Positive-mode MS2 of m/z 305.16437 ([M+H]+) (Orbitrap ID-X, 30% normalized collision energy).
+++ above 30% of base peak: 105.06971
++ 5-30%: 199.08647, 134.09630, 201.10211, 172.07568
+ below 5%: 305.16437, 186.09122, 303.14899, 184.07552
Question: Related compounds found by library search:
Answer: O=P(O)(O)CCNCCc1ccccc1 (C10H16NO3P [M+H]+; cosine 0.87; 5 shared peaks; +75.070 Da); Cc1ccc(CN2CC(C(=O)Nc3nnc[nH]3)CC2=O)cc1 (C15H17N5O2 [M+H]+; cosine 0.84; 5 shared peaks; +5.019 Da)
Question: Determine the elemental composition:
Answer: C20H20N2O
Question: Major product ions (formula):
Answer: 201.10211 C12H13N2O+; 199.08647 C12H11N2O+; 172.07568 C11H10NO+; 134.09630 C9H12N+; 105.06971 C8H9+
Question: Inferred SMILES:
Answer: c1cc(CN2CCc3[nH]c4ccccc4c(=O)c3C2)ccc1C
